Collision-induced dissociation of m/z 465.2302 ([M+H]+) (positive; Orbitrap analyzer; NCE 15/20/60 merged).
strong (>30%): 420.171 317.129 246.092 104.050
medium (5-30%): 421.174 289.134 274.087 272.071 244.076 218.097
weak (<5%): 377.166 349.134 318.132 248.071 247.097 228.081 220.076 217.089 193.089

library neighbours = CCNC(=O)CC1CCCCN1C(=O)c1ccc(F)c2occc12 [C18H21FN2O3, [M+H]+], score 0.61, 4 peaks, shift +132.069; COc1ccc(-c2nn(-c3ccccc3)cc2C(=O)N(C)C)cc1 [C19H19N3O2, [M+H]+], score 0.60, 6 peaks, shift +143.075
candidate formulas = C21H33ClN8S (-1.8 ppm), C29H28N4O2 (+3.7 ppm), C19H26F2N10O2 (+4.5 ppm); 95 CHNOPSFCl formulas within 5 ppm
formula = C29H28N4O2
smiles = CCNC(=O)C#Cc1ccc2c(C(=Nc3ccc(CN(C)C)cc3)c3ccccc3)c(O)[nH]c2c1
